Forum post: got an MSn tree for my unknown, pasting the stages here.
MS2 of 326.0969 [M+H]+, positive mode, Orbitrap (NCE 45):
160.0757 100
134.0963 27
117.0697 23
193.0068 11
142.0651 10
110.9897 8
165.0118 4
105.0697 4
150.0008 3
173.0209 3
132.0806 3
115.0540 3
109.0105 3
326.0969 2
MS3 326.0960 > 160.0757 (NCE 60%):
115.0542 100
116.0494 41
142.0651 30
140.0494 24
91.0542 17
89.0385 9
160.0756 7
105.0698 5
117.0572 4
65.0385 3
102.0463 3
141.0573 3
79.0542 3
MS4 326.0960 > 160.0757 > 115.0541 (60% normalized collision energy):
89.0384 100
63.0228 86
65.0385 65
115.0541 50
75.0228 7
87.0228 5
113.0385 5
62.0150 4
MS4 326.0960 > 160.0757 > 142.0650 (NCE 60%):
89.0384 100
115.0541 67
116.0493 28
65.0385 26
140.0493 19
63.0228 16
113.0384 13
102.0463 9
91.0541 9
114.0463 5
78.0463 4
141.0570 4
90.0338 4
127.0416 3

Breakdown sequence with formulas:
C17H16N3O2S+ -(C7H6N2OS)-> C10H10NO+ -(CH3NO)-> C9H7+
C17H16N3O2S+ -(C7H6N2OS)-> C10H10NO+ -(H2O)-> C10H8N+
So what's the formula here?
C17H15N3O2S
What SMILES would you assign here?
O=C(Cc1nnc(-c2ccsc2)o1)N1CCc2ccccc2C1
What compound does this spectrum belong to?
1-(1,2,3,4-TETRAHYDROISOQUINOLIN-2-YL)-2-[5-(THIOPHEN-3-YL)-1,3,4-OXADIAZOL-2-YL]ETHAN-1-ONE
